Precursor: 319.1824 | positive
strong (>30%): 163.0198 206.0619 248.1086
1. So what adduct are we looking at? [M+H]+
2. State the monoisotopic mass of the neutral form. 318.1744
3. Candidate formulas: C15H24F2N2O3 (-1.2 ppm), C18H23FN2O2 (+2.4 ppm), C13H24ClFN6 (+5.1 ppm), C21H22N2O (+6.0 ppm), C13H26N4O3S (+8.1 ppm); 25 CHNOPSFCl formulas within 10 ppm
4. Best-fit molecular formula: C18H23FN2O2
5. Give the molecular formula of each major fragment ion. 248.1086 C14H15FNO2+; 206.0619 C11H9FNO2+; 163.0198 C9H4FO2+
6. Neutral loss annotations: C4H9N (pyrrolidine) to 248.1086
7. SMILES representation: CCCN(CCN1CCCC1)C(=O)c1cc2cccc(F)c2o1
8. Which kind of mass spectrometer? Bruker timsTOF Pro 2
9. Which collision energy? 40 eV
10. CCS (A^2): 177.4
